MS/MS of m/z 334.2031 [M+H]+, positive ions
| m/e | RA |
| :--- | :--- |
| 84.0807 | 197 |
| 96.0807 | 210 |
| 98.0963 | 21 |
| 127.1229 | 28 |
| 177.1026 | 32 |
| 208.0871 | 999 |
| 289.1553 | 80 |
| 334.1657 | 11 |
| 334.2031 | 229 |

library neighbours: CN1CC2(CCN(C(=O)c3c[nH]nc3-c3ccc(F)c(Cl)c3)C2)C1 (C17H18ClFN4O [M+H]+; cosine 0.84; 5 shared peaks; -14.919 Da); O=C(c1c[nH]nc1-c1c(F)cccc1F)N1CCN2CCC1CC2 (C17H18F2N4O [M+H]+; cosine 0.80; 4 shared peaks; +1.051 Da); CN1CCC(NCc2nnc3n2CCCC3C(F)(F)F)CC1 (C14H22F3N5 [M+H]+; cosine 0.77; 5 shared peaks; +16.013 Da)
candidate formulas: C20H23N5 (+1.4 ppm), C12H24F5N5 (+1.9 ppm), C17H24FN5O (-2.0 ppm), C16H28FNO5 (+2.0 ppm), C19H28ClN3 (-4.1 ppm); 9 CHNOPSFCl formulas within 5 ppm
formula: C20H23N5
fragments: 208.0871 C13H10N3+; 96.0807 C6H10N+; 84.0807 C5H10N+
rdbe: 12
smiles: c1(-c2cccnc2)nc(N(C)CC2CCN(C)C2)c2ccccc2n1
instrument: Orbitrap ID-X
collision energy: NCE 20
